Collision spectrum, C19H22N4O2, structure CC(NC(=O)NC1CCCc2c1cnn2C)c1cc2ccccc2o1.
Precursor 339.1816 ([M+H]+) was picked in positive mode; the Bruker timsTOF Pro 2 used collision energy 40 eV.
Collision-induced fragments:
intense (>30%) | 135.092 [C8H11N2+]
moderate (5-30%) | 145.065 [C10H9O+], 178.099 [C9H12N3O+]
faint (<5%) | 94.066 [C6H8N+], 109.077 [C6H9N2+]
Ion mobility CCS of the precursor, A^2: 173.1
